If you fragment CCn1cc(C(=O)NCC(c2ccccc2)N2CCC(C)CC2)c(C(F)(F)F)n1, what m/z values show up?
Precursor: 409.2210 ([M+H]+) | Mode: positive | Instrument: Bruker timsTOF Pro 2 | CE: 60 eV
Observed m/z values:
87.0049	2
100.1128	4
143.0056	4
163.0121	100
191.0432	41
